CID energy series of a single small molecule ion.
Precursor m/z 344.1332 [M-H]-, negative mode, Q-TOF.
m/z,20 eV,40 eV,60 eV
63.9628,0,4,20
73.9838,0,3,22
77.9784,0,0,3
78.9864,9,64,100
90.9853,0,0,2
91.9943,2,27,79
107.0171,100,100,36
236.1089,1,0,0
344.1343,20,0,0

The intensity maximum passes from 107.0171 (C3H7O2S-) at low energy to 78.9864 (CH3O2S-) at high energy.
Q: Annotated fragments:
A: 107.0171 C3H7O2S-; 91.9943 C2H4O2S-; 78.9864 CH3O2S-; 73.9838 C2H2OS-; 63.9628 O2S-
Q: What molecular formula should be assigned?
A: C19H23NO3S
Q: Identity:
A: N-(1,3-diphenylpropyl)-2-methanesulfonylpropanamide
Q: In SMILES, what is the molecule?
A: CC(C(=O)NC(CCc1ccccc1)c1ccccc1)S(C)(=O)=O
